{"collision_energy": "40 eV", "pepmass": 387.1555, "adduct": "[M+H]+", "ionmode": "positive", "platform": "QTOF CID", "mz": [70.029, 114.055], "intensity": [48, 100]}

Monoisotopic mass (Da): 386.1478. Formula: C20H22N2O6. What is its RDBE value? 11. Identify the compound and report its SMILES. O=C(Oc1cccc2c(OC(=O)N3CCOCC3)cccc12)N1CCOCC1.
